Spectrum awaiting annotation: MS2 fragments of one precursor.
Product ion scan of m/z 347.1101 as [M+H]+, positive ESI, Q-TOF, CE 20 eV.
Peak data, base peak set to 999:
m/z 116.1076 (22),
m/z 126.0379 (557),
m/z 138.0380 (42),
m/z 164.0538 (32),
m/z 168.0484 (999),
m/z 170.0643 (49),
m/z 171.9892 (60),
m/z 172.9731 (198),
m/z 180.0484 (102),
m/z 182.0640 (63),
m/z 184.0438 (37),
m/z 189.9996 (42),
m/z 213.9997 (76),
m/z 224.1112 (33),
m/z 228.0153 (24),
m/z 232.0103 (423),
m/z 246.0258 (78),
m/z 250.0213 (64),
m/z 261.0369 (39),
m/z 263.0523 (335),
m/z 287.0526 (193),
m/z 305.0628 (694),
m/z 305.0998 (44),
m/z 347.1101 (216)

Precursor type [M+H]+; M(neutral) = 347.1101 - 1.0073 = 346.1028 Da.
Of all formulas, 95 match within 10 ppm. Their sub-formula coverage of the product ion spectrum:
C13H20FN4O2PS -0.1 ppm, 65%
C14H20ClFN4OS -0.6 ppm, 72%
C12H16F2N6O2S +1.4 ppm, 69%
C14H22N2O4S2 +2.1 ppm, 100%
C17H19ClN4S +2.7 ppm, 63%
Note: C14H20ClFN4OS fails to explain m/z 172.9731, but C14H22N2O4S2 accounts for it as C6H5O2S2+.
Formula C14H22N2O4S2 matches the most product ion signal (+2.1 ppm, 5 rings plus double bonds).
Taking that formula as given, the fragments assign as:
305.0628 C11H17N2O4S2+, loss of propene (C3H6)
287.0526 C11H15N2O3S2+, loss of C3H8O
263.0523 C9H15N2O3S2+, loss of C5H8O
246.0258 C9H12NO3S2+, loss of C5H11NO
232.0103 C8H10NO3S2+, loss of C6H13NO
213.9997 C8H8NO2S2+, loss of C6H15NO2
172.9731 C6H5O2S2+, loss of C8H18N2O2
168.0484 C8H10NOS+, loss of C6H13NO3S
126.0379 C6H8NS+, loss of C8H15NO4S
Compound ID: N-[2-(5-{[3-(propan-2-yloxy)azetidin-1-yl]sulfonyl}thiophen-2-yl)ethyl]acetamide; molecular formula C14H22N2O4S2; SMILES CC(=O)NCCc1ccc(S(=O)(=O)N2CC(OC(C)C)C2)s1
